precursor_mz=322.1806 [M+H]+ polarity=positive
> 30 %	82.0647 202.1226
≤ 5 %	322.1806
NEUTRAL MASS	321.1729
FORMULA	C21H23NO2
PRECURSOR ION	C21H24NO2+
CLASS	Organic oxygen compounds / Organooxygen compounds
SMILES	O=C(CC1CCCC(CC(=O)c2ccccc2)N1)c1ccccc1
NAME	2-(6-phenacylpiperidin-2-yl)-1-phenylethanone
MAIN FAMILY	Campanulaceae
INSTRUMENT	Orbitrap ID-X
COLLISION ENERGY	NCE 30%
